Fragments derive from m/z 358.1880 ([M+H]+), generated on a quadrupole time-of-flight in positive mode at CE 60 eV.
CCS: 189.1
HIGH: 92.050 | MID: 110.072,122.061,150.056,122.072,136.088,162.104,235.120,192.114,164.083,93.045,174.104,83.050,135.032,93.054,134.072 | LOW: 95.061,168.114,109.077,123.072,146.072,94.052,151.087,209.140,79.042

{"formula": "C18H23N5O3", "smiles": "COc1cccnc1CC(=O)NC1CCOCC1Nc1ccnc(C)n1", "name": "2-(3-methoxypyridin-2-yl)-N-[(3S,4S)-3-[(2-methylpyrimidin-4-yl)amino]oxan-4-yl]acetamide"}
